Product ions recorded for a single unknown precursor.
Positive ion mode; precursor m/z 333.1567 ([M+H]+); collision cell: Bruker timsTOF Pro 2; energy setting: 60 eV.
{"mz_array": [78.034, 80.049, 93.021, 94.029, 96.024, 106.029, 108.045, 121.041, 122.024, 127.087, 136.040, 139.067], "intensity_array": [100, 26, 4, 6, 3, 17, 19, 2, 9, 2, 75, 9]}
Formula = C16H20N4O4
Smiles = COc1ncccc1C(=O)N1CCOC(c2nnc(C(C)C)o2)C1
Name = 4-(2-methoxypyridine-3-carbonyl)-2-[5-(propan-2-yl)-1,3,4-oxadiazol-2-yl]morpholine
